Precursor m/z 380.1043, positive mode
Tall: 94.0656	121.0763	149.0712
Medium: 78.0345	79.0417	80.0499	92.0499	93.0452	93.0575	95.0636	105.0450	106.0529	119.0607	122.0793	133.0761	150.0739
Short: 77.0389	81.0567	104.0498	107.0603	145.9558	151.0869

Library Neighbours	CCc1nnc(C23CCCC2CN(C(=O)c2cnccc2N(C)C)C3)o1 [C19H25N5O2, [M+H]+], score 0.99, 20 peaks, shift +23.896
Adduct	[M+H]+
Neutral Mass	379.0967
Candidate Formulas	C17H19Cl2N5O (+0.9 ppm), C8H14F5N9OS (+2.1 ppm), C12H18FN5O6S (+2.2 ppm), C14H23FN3O2PS2 (+4.5 ppm), C18H14ClN7O (+5.8 ppm); 139 CHNOPSFCl formulas within 10 ppm
Formula	C17H19Cl2N5O
Fragments	149.0712 C8H9N2O+; 121.0763 C7H9N2+; 119.0607 C7H7N2+; 92.0499 C6H6N+; 78.0345 C5H4N+
Rdbe	10
Name	3-[4-(3,5-dichloropyridin-2-yl)piperazine-1-carbonyl]-N,N-dimethylpyridin-4-amine
Smiles	CN(C)c1ccncc1C(=O)N1CCN(c2ncc(Cl)cc2Cl)CC1
Instrument	Bruker timsTOF Pro 2
Collision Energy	60 eV
Ccs	192.8
